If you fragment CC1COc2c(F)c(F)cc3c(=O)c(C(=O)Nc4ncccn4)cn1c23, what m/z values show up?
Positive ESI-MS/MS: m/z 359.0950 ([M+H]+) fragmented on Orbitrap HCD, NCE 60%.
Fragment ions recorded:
  peak_mz    Height assignment
=============================
   41.039         5     C3H5+
  156.025         5
  196.020        12 C9H4F2NO2+
  236.052         5 C12H8F2NO2+
  240.010         5 C13H3FNO3+
  241.018        17
  242.026        68 C13H5FNO3+
  282.057       100
